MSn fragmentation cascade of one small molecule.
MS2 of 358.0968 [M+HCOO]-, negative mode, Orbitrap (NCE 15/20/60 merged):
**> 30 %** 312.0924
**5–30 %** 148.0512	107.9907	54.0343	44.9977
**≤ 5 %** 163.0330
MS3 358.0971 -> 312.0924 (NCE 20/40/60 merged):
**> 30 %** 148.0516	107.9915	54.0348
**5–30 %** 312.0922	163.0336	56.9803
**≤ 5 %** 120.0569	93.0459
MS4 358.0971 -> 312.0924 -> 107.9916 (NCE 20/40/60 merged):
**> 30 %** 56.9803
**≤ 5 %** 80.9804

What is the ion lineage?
C16H16N5O3S- -(CH2O2)-> C15H14N5OS-
formula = C15H15N5OS
smiles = s1cccc1-c1cc(C(=O)NCc2cc(C)ncn2)n(C)n1
